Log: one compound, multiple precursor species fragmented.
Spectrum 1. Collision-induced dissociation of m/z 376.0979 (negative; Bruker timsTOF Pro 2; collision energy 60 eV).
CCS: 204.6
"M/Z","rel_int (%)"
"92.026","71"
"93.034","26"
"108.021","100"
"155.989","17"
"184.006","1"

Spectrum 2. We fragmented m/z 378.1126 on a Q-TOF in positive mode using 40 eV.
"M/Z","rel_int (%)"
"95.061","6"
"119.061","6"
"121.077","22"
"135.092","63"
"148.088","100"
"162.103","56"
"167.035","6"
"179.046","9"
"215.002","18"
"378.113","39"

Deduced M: 377.1052 from 376.0979 as [M-H]-; 377.1053 from 378.1126 as [M+H]+.
Determine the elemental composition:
C17H19N3O5S
Assign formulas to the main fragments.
from the [M-H]- precursor, 93.034 C6H5O-
What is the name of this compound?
2-(4-{[4-(1-methyl-1H-pyrazol-5-yl)-1,2,3,6-tetrahydropyridin-1-yl]sulfonyl}phenoxy)acetic acid
Which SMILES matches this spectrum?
Cn1nccc1C1=CCN(S(=O)(=O)c2ccc(OCC(=O)O)cc2)CC1
